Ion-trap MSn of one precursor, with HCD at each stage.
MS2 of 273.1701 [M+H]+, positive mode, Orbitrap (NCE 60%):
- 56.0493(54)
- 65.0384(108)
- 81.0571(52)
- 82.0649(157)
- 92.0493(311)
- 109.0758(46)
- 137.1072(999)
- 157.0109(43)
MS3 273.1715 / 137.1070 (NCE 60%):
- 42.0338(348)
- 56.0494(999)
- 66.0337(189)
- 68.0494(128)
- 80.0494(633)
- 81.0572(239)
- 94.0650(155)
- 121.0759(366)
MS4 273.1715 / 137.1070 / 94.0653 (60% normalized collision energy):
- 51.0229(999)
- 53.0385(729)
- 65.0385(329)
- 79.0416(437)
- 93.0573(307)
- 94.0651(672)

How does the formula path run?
C15H21N4O+, minus C7H8N2O gives C8H13N2+, minus C2H5N gives C6H8N+
1. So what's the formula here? C15H20N4O
2. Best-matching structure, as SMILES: Cc1nn(C)c(C)c1C(C)C(=O)NCc1cccnc1
